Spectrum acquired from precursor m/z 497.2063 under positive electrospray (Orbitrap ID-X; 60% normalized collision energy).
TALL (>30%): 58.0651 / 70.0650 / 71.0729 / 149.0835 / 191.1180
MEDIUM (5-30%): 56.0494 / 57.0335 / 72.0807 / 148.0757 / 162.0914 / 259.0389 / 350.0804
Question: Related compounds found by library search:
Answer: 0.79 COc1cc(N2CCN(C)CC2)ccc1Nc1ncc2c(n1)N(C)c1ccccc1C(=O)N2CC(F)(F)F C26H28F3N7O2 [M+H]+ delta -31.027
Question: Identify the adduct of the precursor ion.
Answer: [M+H]+
Question: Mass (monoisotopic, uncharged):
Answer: 496.1990
Question: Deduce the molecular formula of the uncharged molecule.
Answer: C25H29ClN6O3
Question: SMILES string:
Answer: CCC(=O)Nc1cccc(Oc2nc(Nc3ccc(N4CCN(C)CC4)cc3OC)ncc2Cl)c1
